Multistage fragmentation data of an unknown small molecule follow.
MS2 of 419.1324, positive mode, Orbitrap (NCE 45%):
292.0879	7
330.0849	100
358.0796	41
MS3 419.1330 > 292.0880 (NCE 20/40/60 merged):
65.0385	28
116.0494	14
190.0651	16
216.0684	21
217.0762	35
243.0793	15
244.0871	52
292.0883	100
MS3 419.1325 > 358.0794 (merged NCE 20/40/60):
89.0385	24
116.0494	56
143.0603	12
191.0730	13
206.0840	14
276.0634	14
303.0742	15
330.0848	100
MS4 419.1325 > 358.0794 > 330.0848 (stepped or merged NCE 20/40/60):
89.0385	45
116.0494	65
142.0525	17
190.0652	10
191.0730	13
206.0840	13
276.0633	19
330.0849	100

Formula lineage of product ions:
C20H18F3N4O3+ -(C3H7F2NO2)-> C17H11FN3O+
C20H18F3N4O3+ -(C2H7NO)-> C18H11F3N3O2+ -(CO)-> C17H11F3N3O+
How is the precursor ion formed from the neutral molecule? [M+H]+. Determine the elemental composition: C20H17F3N4O3. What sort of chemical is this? Diazines / Pyrimidines and pyrimidine derivatives. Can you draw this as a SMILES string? O=C(NCCO)c1cccc(-c2cc(Nc3ccc(OC(F)(F)F)cc3)ncn2)c1. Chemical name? GNF-5.
